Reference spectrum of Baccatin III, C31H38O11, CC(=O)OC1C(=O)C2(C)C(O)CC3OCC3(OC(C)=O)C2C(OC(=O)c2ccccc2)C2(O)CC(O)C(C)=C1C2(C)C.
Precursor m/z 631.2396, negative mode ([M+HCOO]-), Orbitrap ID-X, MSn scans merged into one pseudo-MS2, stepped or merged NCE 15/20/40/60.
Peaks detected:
{"ions": [[121.029, 100], [77.040, 16], [44.998, 6], [343.153, 4], [59.013, 3], [421.185, 3], [631.240, 3]]}
